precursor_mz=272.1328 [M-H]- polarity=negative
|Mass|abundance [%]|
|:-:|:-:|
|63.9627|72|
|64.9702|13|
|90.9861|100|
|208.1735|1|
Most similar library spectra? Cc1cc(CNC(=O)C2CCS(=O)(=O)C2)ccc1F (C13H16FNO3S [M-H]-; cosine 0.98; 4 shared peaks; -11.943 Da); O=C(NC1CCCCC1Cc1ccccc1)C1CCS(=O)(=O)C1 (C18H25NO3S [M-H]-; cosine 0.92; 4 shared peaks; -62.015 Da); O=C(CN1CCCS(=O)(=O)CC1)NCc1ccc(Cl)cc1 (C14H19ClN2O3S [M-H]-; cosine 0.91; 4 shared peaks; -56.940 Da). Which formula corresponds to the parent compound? C13H23NO3S. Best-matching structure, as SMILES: O=C(NC1CCCCCCC1)C1CCS(=O)(=O)C1. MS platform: Bruker timsTOF Pro 2. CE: 40 eV. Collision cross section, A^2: 167.9.
